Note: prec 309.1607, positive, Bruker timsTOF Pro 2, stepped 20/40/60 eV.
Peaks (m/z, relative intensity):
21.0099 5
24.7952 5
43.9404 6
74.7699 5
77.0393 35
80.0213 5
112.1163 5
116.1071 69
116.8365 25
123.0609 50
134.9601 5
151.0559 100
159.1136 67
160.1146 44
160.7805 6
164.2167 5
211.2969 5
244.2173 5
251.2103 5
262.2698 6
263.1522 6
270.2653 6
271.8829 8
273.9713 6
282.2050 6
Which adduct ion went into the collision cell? [M+H]+
State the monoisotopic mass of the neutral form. 308.1536
Elemental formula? C16H21FN2O3
MS2 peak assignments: 159.1136 C7H15N2O2+; 151.0559 C9H8FO+; 123.0609 C8H8F+; 116.1071 C6H14NO+
Detected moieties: urea, benzene ring, morpholine, aryl fluoride
Enter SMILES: CC1CN(C(=O)NC2CCOc3ccc(F)cc32)C(C)CO1
